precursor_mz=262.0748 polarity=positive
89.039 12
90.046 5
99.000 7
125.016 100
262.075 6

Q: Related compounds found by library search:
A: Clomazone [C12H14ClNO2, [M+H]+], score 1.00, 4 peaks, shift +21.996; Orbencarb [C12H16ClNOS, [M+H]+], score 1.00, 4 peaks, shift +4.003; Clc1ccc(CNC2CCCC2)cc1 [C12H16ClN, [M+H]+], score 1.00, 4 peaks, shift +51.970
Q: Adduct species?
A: [M+H]+
Q: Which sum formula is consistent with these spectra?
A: C13H12ClN3O
Q: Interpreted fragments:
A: 125.016 C7H6Cl+, 90.046 C7H6+, 89.039 C7H5+
Q: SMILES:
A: CCc1nc(C#N)c(NCc2ccccc2Cl)o1
Q: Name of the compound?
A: 5-{[(2-chlorophenyl)methyl]amino}-2-ethyl-1,3-oxazole-4-carbonitrile
Q: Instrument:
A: Bruker timsTOF Pro 2
Q: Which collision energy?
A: stepped 20/40/60 eV
Q: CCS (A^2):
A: 162.9
